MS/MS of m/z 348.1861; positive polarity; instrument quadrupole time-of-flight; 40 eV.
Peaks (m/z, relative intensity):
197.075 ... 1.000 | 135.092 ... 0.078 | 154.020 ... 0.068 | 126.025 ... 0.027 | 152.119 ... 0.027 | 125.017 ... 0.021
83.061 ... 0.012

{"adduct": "[M+H]+", "neutral_mass": "347.1780", "precursor_ion": "C17H26N5OS+", "fragments": "197.075 C9H13N2OS+; 135.092 C8H11N2+", "formula": "C17H25N5OS", "rdbe": "8", "groups": "urea, pyrrolidine, pyrazole, thiazole", "smiles": "c1(C)nc(CC(C)C)c(NC(=O)N2CCCC2c2cnn(C)c2)s1", "name": "2-(1-methyl-1H-pyrazol-4-yl)-N-[2-methyl-4-(2-methylpropyl)-1,3-thiazol-5-yl]pyrrolidine-1-carboxamide"}
